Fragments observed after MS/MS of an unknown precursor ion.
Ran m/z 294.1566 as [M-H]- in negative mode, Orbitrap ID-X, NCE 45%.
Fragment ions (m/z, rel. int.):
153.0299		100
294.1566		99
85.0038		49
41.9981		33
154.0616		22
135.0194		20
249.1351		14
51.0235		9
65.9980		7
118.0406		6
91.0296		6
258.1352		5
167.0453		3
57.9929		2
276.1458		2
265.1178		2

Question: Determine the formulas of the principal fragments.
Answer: 249.1351 C12H17N4O2-; 154.0616 C6H8N3O2-; 153.0299 C6H5N2O3-; 135.0194 C6H3N2O2-; 41.9981 CNO-
Question: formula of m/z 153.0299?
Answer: C6H5N2O3-
Question: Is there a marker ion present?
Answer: 41.9981 = cyanate
Question: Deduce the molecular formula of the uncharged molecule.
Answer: C13H21N5O3
Question: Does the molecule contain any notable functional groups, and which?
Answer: amide, primary amine, nitro, pyrrolidine, pyrazole
Question: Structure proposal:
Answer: C(=O)(c1n[nH]c(CCC)c1[N+](=O)[O-])N1CC(CN)CC1C
